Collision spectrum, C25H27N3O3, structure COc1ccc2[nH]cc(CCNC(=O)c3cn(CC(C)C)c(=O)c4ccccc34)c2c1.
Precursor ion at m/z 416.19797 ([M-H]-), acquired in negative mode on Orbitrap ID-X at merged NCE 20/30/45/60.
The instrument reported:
41.99793 569
144.04429 521
145.05207 149
198.09075 27
200.10653 23
243.11196 82
401.17282 74
416.19610 999
